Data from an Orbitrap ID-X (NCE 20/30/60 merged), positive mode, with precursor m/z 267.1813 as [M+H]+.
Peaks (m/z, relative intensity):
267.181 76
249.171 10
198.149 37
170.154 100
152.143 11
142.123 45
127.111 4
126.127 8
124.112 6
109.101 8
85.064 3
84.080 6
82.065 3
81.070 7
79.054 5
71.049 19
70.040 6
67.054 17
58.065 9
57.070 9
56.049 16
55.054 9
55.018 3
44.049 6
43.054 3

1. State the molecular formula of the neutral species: C13H22N4O2
2. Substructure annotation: amide; alcohol; pyrrolidine
3. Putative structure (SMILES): CCCC1(CO)CCCN1C(=O)C(C)n1cncn1
